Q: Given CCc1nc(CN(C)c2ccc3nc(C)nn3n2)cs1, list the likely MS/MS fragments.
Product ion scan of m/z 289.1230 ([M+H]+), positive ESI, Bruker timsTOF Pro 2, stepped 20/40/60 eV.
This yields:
(289.123, 100) C13H17N6S+,(164.093, 12) C7H10N5+,(162.078, 33) C7H8N5+,(155.064, 3) C7H11N2S+,(135.067, 26) C6H7N4+,(134.061, 4),(126.037, 13) C6H8NS+,(70.996, 4)
